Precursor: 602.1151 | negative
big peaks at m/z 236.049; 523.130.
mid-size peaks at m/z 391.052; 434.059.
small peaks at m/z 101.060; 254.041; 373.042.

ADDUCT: [M+Cl]-
NEUTRAL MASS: 567.1458
FORMULA: C23H29N5O8S2
FRAGMENTS: 101.060 C5H9O2-
CLASS: Organoheterocyclic compounds > Lactams > Beta lactams
SMILES: CCC=C(C(=O)NC1C(=O)N2C(C(=O)OCOC(=O)C(C)(C)C)=C(COC(N)=O)CSC12)c1csc(N)n1
NAME: Cefcapene pivoxil
INSTRUMENT: Orbitrap ID-X
COLLISION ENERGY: 15% (normalized)
